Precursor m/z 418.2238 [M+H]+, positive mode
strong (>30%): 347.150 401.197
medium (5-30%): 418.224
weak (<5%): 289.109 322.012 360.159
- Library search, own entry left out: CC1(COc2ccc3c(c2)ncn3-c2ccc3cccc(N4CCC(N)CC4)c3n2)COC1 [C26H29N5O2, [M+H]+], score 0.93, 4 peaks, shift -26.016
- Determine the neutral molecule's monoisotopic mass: 417.2165
- Formulas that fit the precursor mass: C24H27N5O2 (+0.1 ppm), C17H32F4N3O2P (-0.7 ppm), C19H30F3N5S (-2.1 ppm), C21H28FN5O3 (-2.6 ppm); 45 CHNOPSFCl formulas within 5 ppm
- So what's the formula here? C24H27N5O2
- Formula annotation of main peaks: 401.197 C24H25N4O2+, 347.150 C20H19N4O2+
- Name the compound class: Organoheterocyclic compounds > Quinolines and derivatives > Aminoquinolines and derivatives
- Which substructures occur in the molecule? methoxy, primary amine, aniline nitrogen, benzene ring, pyridine, piperidine, imidazole
- Resolved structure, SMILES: COCCOc1ccc2c(c1)ncn2-c1ccc2cccc(N3CCC(N)CC3)c2n1
- Which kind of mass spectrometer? Orbitrap ID-X
- Which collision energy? NCE 30%
